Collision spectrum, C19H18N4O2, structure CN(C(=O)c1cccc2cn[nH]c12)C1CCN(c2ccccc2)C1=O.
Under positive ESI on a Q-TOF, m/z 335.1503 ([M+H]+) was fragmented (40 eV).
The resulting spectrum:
m (5–30 %): 90.0341, 117.0453
s (> 30 %): 145.0402
CCS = 179.8
